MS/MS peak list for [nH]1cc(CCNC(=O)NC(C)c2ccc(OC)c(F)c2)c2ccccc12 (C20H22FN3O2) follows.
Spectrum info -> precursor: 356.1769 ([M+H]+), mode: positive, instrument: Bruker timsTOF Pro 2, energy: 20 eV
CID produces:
• 153.0718 — 100 [C9H10FO+]
• 144.0816 — 89
• 187.0871 — 22 [C11H11N2O+]
• 161.1083 — 19
• 204.1137 — 15 [C11H14N3O+]
• 356.1789 — 2 [C20H23FN3O2+]
Collision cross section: 179.8
